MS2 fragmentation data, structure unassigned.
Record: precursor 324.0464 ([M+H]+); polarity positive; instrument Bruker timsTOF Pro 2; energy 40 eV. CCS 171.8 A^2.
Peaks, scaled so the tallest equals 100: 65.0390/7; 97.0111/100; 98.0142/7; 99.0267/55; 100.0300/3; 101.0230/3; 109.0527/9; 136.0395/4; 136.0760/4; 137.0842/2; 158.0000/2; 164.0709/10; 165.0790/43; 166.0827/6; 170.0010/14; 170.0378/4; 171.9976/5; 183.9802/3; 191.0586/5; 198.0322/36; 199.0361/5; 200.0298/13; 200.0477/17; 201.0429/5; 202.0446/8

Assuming [M+H]+, what neutral mass results? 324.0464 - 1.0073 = 323.0391 Da.
Taking C15H14ClNO3S from the 88 candidates at 10 ppm (+2.6 ppm error, RDBE 9).
Sub-formulas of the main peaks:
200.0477 C9H11ClNO2+, loss of C6H4OS
198.0322 C9H9ClNO2+, loss of C6H6OS
165.0790 C9H11NO2+, loss of C6H4ClOS
99.0267 C5H7S+, loss of C10H8ClNO3
97.0111 C5H5S+, loss of C10H10ClNO3
Substructure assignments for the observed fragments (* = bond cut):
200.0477 *Nc1cc2c(cc1Cl)OCCCO2
198.0322 *Nc1cc2c(cc1Cl)OCCCO2
165.0790 *Nc1cc2c(cc1*)OCCCO2
99.0267 *Cc1cccs1
Best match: O=C(Cc1cccs1)Nc1cc2c(cc1Cl)OCCCO2 [C15H14ClNO3S]
